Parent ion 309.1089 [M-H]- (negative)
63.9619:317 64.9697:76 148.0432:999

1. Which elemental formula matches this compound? C12H20F2N2O3S
2. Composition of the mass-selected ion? C12H19F2N2O3S-
3. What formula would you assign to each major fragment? 148.0432 C5H10NO2S-; 64.9697 HO2S-; 63.9619 O2S-
4. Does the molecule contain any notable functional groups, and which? sulfone; urea
5. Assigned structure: O=C(NC1CCC(F)(F)CC1)N1CCCS(=O)(=O)CC1
6. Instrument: Orbitrap ID-X
7. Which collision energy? 30% (normalized)
